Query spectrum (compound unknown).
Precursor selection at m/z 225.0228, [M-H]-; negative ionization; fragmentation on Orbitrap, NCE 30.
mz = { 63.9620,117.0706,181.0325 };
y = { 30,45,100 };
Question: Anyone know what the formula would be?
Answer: C10H10O4S
Question: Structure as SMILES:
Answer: O=C(O)C1CCS(=O)(=O)c2ccccc21
